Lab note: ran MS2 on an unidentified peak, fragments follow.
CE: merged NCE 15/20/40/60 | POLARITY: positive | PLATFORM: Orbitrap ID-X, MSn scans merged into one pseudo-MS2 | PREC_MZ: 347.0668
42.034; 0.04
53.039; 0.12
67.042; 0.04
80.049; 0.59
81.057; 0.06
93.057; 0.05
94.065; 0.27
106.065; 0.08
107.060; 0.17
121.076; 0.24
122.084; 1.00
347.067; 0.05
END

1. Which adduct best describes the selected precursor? [M+H-H2O]+
2. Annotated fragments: 122.084 C7H10N2+, 94.065 C6H8N+, 80.049 C5H6N+
3. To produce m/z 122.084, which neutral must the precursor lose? C7H4F3O3S
4. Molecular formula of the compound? C14H15F3N2O4S
5. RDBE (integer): 7
6. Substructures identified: alcohol, sulfonamide, benzene ring, trifluoromethyl
7. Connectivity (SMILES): Cn1cccc1C(O)CNS(=O)(=O)c1ccc(OC(F)(F)F)cc1
